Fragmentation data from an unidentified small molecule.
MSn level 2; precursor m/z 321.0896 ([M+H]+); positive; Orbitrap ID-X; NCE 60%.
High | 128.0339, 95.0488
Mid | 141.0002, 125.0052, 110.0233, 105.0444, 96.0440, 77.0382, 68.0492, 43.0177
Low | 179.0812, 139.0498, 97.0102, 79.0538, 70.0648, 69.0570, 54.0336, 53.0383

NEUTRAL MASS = 320.0831
FRAGMENTS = 110.0233 C5H4NO2+; 105.0444 C6H5N2+; 96.0440 C5H6NO+
DIAGNOSTIC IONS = 77.0382 = phenyl, 70.0648 = pyrrolinium (proline/pyrrolidine immonium)
FORMULA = C15H16N2O4S
RDBE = 9
SMILES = Cc1cc(C(=O)N2CCC(S(=O)(=O)c3ccccc3)C2)no1
